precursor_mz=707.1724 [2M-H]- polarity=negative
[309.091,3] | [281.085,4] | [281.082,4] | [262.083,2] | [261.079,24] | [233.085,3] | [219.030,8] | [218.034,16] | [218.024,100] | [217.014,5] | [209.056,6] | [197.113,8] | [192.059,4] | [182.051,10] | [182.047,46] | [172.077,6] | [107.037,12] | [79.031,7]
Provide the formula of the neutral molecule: C15H16ClFN4O3. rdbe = 9. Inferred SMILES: CC(C)C(NC(=O)Cn1cc(C(=O)O)nn1)c1ccc(Cl)cc1F. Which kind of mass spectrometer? Bruker timsTOF Pro 2. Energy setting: 60 eV. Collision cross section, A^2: 251.6.
